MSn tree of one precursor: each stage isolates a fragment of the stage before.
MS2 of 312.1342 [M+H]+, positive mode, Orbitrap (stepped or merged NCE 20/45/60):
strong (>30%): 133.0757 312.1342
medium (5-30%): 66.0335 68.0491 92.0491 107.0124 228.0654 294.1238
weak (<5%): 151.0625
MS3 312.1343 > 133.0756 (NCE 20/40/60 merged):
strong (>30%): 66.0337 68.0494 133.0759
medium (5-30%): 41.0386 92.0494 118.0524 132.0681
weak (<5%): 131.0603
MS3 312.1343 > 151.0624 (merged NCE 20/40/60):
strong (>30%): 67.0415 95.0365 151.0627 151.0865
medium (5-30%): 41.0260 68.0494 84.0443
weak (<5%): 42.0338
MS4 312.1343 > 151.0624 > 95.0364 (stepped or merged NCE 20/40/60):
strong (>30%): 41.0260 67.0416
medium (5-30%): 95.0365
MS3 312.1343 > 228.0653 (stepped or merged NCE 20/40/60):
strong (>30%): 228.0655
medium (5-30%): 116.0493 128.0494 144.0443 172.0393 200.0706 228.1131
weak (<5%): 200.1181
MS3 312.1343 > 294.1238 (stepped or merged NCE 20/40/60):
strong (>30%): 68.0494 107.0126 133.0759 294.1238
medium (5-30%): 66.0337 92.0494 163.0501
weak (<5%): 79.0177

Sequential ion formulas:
C17H18N3O3+ -(C9H9NO3)-> C8H9N2+
C17H18N3O3+ -(C9H9N2O)-> C8H9NO2+ -(C3H4O)-> C5H5NO+
C17H18N3O3+ -(H2O)-> C17H16N3O2+
What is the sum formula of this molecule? C17H17N3O3. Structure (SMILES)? Cc1cc(C(=O)Nc2ccc3c(c2)OCCO3)nc(C2CC2)n1.
